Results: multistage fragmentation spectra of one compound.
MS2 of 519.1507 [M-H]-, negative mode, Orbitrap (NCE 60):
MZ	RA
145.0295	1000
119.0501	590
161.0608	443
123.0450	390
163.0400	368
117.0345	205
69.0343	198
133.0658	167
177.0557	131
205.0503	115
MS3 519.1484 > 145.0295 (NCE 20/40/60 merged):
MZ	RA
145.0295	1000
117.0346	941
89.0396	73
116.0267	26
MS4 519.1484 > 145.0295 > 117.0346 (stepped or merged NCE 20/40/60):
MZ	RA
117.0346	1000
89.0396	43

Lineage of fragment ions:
C25H27O12- -(C16H22O10)-> C9H5O2- -(CO)-> C8H5O-
What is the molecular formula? C25H28O12
What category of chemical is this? Hydroxycinnamic acids and derivatives
Proposed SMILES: OC1C(O)C(COC(=O)C=Cc2ccc(O)cc2)OC(OC2OC=C(C(=O)O)C3CC(O)C(=C)C23)C1O
